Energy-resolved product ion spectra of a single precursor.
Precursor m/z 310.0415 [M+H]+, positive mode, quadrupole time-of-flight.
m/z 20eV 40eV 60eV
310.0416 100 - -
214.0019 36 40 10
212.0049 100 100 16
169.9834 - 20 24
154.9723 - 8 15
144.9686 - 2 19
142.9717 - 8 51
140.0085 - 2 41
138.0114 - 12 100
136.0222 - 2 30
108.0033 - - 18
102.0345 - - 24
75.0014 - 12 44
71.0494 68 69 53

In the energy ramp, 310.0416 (C13H13ClN3O2S+) starts as the base peak and 138.0114 (C5H4N3S+) ends as it.
Assigned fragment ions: 212.0049 C8H7ClN3S+; 138.0114 C5H4N3S+; 71.0494 C4H7O+
Which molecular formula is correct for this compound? C13H12ClN3O2S
Name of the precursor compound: (2R)-N-[5-(2-chlorophenyl)-1,2,4-thiadiazol-3-yl]oxolane-2-carboxamide
Structure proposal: O=C(Nc1nsc(-c2ccccc2Cl)n1)C1CCCO1
